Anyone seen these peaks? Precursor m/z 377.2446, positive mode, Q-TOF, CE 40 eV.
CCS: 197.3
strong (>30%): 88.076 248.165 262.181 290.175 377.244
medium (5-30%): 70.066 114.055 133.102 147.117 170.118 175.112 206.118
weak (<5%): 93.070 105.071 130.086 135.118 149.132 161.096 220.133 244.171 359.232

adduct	[M+H]+
formula	C21H32N2O4
smiles	CC1(O)CN(C(=O)CC23CC4CC(C2)CC(C(=O)N2CC(C)(O)C2)(C4)C3)C1
